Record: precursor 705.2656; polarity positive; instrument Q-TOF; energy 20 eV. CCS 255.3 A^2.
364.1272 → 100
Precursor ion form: [2M+Na]+
Which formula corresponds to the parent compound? C18H19N3O4
Determine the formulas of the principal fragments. 364.1272 C18H19N3NaO4+
